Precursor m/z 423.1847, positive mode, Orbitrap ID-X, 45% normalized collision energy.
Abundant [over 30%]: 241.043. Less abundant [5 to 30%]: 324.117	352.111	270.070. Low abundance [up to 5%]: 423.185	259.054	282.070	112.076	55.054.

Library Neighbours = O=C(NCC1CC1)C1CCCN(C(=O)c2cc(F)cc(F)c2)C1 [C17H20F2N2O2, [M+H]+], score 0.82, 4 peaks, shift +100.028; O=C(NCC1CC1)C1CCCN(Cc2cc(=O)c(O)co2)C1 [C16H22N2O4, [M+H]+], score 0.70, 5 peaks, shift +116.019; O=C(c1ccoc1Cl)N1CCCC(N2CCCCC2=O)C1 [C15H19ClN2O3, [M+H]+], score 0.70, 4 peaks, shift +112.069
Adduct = [M+H]+
Candidate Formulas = C23H26N4O2S (-0.5 ppm), C18H32ClF4O2P (+2.3 ppm), C16H28F5N2O3P (+3.9 ppm); 80 CHNOPSFCl formulas within 5 ppm
Formula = C23H26N4O2S
Smiles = Cc1ccc(-n2c(N3CCC(C(=O)NCC4CC4)CC3)nc3ccsc3c2=O)cc1
Name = N-(CYCLOPROPYLMETHYL)-1-[3-(4-METHYLPHENYL)-4-OXO-3H,4H-THIENO[3,2-D]PYRIMIDIN-2-YL]PIPERIDINE-4-CARBOXAMIDE
